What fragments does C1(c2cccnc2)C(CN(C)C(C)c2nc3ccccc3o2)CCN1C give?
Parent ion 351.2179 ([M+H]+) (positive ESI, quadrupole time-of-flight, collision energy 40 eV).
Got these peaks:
>30%: m/z 72.081 146.061
5-30%: m/z 173.108
<5%: m/z 130.065 132.081 175.123 189.103
